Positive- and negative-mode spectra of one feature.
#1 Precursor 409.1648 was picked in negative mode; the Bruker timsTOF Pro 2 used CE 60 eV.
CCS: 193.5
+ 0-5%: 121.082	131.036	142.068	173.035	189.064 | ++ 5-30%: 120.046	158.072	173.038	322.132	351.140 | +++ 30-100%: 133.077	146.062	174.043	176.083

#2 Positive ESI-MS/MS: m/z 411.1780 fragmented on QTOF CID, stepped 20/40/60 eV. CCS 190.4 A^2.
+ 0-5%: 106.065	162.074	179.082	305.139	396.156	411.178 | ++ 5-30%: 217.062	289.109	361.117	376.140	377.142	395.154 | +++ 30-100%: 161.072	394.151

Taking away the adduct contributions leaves 410.1721 from 409.1648 as [M-H]-; 410.1707 from 411.1780 as [M+H]+.
Question: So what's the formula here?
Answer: C20H22N6O4
Question: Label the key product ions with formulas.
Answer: from the [M-H]- precursor, 176.083 C9H10N3O-; 158.072 C9H8N3-; 146.062 C9H8NO-; 133.077 C8H9N2-; 120.046 C7H6NO-
Question: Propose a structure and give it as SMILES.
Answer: CC1(c2cccc(C(=O)NCC3CCn4ncc(C(N)=O)c4C3)c2)NC(=O)NC1=O
